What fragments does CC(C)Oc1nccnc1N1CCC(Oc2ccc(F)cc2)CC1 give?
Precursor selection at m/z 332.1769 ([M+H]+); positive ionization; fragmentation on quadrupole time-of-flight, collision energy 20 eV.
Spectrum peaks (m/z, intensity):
<Mz>124.051 150.067 166.098 178.098 220.145 290.131 332.178</Mz>
<rel>13 3 3 44 6 100 48</rel>
CCS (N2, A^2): 182.4
